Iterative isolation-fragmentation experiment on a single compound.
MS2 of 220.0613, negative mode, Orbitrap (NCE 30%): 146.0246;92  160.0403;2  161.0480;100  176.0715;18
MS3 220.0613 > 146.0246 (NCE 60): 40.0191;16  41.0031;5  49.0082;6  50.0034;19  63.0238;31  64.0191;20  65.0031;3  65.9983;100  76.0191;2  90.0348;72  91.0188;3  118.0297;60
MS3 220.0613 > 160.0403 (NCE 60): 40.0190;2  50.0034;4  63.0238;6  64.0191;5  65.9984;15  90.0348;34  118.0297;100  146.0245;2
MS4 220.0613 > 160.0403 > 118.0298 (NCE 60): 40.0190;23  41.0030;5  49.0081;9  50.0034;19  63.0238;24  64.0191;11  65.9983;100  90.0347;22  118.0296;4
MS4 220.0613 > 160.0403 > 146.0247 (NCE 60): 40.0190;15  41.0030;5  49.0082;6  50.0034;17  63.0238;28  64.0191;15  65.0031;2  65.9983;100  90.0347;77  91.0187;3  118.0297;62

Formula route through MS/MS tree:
C11H10NO4- -(C3H6O2)-> C8H4NO2-
C11H10NO4- -(C2H4O2)-> C9H6NO2- -(C2H2O)-> C7H4NO-
C11H10NO4- -(C2H4O2)-> C9H6NO2- -(CH2)-> C8H4NO2-
Q: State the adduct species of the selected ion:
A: [M-H]-
Q: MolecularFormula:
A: C11H11NO4
Q: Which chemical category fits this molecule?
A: Organoheterocyclic compounds / Indoles and derivatives
Q: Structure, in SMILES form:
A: COc1cc2cc(C(=O)O)[nH]c2cc1OC
